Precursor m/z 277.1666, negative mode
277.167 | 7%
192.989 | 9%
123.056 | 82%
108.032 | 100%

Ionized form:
[M-H]-
Give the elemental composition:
C14H22N4O2
Which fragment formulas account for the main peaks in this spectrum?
123.056 C6H7N2O-, 108.032 C5H4N2O-
Give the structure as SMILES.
COc1ccc(NC(=O)NCC2CCN(C)CC2)cn1
MS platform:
Orbitrap ID-X
Which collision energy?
stepped or merged NCE 20/30/60
